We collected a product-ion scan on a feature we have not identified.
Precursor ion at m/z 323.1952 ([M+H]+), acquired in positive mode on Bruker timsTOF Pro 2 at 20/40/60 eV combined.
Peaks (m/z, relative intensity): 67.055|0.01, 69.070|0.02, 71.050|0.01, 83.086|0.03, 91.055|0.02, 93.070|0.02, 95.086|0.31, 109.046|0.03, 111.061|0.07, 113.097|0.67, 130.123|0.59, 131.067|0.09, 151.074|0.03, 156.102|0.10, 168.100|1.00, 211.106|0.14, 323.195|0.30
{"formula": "C15H25F3N2O2", "smiles": "CC(NC(=O)NC1CCCC(C(F)(F)F)C1)C1CCOCC1", "name": "1-[1-(oxan-4-yl)ethyl]-3-[3-(trifluoromethyl)cyclohexyl]urea"}
